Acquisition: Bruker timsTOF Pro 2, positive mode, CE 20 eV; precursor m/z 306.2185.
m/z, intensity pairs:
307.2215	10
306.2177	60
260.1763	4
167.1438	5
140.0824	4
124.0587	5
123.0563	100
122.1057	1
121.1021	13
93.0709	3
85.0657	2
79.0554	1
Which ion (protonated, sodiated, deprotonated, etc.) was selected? [M+H]+
What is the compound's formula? C17H27N3O2
2D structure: CCOC1CC(NC(=O)c2cnn(C)c2C)C12CCCCC2
